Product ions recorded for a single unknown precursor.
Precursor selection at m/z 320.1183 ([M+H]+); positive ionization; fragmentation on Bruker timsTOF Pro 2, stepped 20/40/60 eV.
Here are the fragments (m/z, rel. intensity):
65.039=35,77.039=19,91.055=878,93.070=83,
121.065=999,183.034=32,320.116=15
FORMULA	C14H17N5O2S
SMILES	COc1ccccc1CNC(=O)CSc1nnnn1C1CC1
